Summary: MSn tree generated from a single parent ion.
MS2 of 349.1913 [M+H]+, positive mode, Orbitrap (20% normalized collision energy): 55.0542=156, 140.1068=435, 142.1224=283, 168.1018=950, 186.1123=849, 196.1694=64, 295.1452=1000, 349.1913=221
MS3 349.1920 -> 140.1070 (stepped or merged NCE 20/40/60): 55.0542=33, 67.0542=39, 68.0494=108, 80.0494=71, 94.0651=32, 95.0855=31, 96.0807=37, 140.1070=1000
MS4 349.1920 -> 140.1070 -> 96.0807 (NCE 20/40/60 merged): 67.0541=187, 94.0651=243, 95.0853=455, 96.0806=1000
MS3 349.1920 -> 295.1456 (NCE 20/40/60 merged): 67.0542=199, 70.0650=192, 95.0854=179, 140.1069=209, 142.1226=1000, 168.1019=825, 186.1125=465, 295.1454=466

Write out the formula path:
C19H26FN2O3+ -(C11H12FNO2)-> C8H14NO+ -(C2H4O)-> C6H10N+
C19H26FN2O3+ -(C4H6)-> C15H20FN2O3+
Formula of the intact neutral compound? C19H25FN2O3. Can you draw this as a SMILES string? O=C(Nc1cc(F)ccc1OCC1CC1)N1CCC(C2CCOC2)C1.
